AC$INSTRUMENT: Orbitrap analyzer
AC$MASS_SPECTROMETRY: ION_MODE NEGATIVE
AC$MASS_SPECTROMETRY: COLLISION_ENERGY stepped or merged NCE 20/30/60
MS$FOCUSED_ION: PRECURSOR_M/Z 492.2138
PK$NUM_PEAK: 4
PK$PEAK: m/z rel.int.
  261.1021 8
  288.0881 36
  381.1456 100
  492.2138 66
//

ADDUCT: [M-H]-
NEUTRAL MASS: 493.2226
FORMULA: C28H27N7O2
PRECURSOR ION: C28H26N7O2-
FRAGMENTS: 381.1456 C22H17N6O-; 288.0881 C16H10N5O-; 261.1021 C17H13N2O-
GROUPS: amide; tertiary amine; aniline nitrogen; benzene ring; pyridine; pyrimidine
SMILES: CN(C)CC=CC(=O)Nc1cccc(C(=O)Nc2ccc(Nc3nccc(-c4cccnc4)n3)cc2)c1
NAME: JNK-IN-7
